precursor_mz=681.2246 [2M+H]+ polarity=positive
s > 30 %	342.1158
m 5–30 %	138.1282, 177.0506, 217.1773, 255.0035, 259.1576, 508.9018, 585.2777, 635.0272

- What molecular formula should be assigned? C18H17ClN4O
- Annotation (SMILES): CN(CCc1ccc(Cl)cc1)C(=O)c1cccc(-n2cncn2)c1
- Instrument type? Bruker timsTOF Pro 2
- CE: 60 eV
- Collision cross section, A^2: 231.7
